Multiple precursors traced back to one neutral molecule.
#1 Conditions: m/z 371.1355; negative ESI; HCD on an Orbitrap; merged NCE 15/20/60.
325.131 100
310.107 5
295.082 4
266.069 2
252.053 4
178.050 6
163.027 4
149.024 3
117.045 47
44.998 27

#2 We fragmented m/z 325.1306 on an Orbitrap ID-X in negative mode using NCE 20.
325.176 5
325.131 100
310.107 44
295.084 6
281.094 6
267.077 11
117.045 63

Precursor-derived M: 326.1373 from 371.1355 as [M+HCOO]-, 326.1379 from 325.1306 as [M-H]-.
Formula: C17H18N4O3
Fragments: from the [M+HCOO]- precursor, 325.131 C17H17N4O3-, 295.082 C15H11N4O3-
Smiles: COc1cc(-c2nnn(-c3ccccc3)c2N)cc(OC)c1OC
